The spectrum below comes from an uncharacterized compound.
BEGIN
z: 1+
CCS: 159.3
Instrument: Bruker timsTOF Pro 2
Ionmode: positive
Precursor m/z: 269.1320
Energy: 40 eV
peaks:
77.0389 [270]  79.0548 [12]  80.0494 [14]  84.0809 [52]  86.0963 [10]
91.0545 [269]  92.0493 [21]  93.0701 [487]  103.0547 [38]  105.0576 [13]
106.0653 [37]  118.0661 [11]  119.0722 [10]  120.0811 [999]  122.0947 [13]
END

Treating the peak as [M+H]+ leaves a neutral of 269.1320 - 1.0073 = 268.1247 Da.
Accurate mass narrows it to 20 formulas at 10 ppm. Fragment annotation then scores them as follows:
C11H14F2N6 -0.3 ppm, 100%
C13H20N2O2S +0.7 ppm, 100%
C21H16 -1.8 ppm, 48%
C13H17FN2O3 +9.0 ppm, 100%
Fragment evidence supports C13H20N2O2S and C11H14F2N6 equally; accepted formula C13H20N2O2S at +0.7 ppm with RDBE 5.
The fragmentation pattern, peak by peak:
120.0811 C8H10N+, loss of C5H11NO2S
106.0653 C7H8N+, loss of C6H13NO2S
103.0547 C8H7+, loss of C5H14N2O2S
93.0701 C7H9+, loss of C6H12N2O2S
91.0545 C7H7+, loss of C6H14N2O2S
84.0809 C5H10N+, loss of C8H11NO2S; tetrahydropyridinium (piperidine type)
77.0389 C6H5+, loss of C7H16N2O2S; phenyl
Portions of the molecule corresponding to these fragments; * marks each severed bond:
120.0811 *Nc1ccc(C)c(C)c1
103.0547 *c1ccc(C)c(C)c1
84.0809 *N1CCCCC1
Pretty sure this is Cc1ccc(NS(=O)(=O)N2CCCCC2)cc1C - formula checks out as C13H20N2O2S.
